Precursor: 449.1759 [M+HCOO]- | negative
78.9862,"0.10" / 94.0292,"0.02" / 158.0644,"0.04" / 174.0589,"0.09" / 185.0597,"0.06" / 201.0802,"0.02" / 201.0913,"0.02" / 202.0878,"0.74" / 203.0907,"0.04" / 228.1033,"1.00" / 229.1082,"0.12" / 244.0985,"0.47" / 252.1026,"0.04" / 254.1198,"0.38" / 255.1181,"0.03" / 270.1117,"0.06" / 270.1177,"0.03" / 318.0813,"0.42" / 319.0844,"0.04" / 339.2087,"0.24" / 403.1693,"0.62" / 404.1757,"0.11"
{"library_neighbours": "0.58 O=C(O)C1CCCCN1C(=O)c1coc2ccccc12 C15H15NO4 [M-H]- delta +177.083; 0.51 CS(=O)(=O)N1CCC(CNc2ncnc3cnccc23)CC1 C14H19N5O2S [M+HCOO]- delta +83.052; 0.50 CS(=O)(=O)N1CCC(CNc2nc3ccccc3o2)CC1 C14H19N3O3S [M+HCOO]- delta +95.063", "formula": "C21H28N2O4S", "smiles": "Cc1ccc2c(CC(=O)NC3CS(=O)(=O)CC3N3CCCCC3)coc2c1C", "instrument": "Bruker timsTOF Pro 2", "collision_energy": "40 eV", "ccs": "201.2"}
